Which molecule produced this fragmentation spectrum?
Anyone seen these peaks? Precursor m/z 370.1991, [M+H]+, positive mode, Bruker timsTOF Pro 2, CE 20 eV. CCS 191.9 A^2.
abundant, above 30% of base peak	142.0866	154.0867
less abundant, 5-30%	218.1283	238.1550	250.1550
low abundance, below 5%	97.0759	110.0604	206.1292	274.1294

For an [M+H]+ ion, the uncharged species has mass 370.1991 - 1.0073 = 369.1918 Da.
Mass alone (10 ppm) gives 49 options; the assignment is C18H23N7O2, error +1.4 ppm, RDBE 11.
Main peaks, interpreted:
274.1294 C13H16N5O2+, loss of C5H8N2
250.1550 C13H20N3O2+, loss of C5H4N4
238.1550 C12H20N3O2+, loss of C6H4N4
218.1283 C12H16N3O+, loss of C6H8N4O
206.1292 C11H16N3O+, loss of C7H8N4O
154.0867 C8H12NO2+, loss of C10H12N6
142.0866 C7H12NO2+, loss of C11H12N6
97.0759 C5H9N2+, loss of C13H15N5O2
Candidate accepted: COCCN1C(=O)CC(CNc2cnc(C#N)cn2)C1c1cnn(C)c1C, C18H23N7O2.
